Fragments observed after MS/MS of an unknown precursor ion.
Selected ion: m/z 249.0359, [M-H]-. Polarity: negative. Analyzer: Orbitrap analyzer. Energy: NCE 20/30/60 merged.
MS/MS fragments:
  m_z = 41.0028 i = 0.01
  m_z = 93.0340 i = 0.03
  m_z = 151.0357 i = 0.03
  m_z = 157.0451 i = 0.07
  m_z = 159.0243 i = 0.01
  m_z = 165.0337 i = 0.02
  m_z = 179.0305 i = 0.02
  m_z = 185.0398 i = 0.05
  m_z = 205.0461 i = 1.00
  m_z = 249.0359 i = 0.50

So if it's [M-H]-, the molecule itself is 249.0359 + 1.0073 = 250.0432 Da.
Of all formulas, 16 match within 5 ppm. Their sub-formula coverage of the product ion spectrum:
C7H9F2N4O2P +0.2 ppm, 20%
C8H9ClF2N4O -0.5 ppm, 18%
C16H7FO2 +0.7 ppm, 16%
C6H5F3N6O2 +2.3 ppm, 20%
C13H8F2O3 -3.9 ppm, 100%
Fragment-based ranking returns C13H8F2O3; error = -3.9 ppm, RDBE = 9.
Key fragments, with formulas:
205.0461 C12H7F2O-, loss of carbon dioxide (CO2)
185.0398 C12H6FO-, loss of CHFO2
157.0451 C11H6F-, loss of C2HFO3
93.0340 C6H5O-, loss of C7H2F2O2
Taken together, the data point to diflunisal (C13H8F2O3; O=C(O)c1cc(-c2ccc(F)cc2F)ccc1O).
Chemotaxonomic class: Benzene and substituted derivatives / Biphenyls and derivatives
